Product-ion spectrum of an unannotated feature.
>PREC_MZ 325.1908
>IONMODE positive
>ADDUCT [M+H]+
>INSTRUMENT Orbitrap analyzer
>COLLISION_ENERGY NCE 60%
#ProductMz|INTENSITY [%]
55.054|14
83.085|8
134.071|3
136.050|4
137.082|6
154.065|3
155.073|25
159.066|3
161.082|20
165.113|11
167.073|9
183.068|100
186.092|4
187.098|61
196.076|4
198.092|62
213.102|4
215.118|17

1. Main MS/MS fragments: 198.092 C13H12NO+, 183.068 C12H9NO+, 155.073 C11H9N+
2. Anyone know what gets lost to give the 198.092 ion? C7H13NO
3. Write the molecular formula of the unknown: C20H24N2O2
4. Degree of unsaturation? 10
5. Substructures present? amide; methoxy; benzene ring; pyridine
6. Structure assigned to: 2-CYCLOPENTYL-N-{[2-(4-METHOXYPHENYL)PYRIDIN-3-YL]METHYL}ACETAMIDE
7. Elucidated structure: COc1ccc(-c2ncccc2CNC(=O)CC2CCCC2)cc1
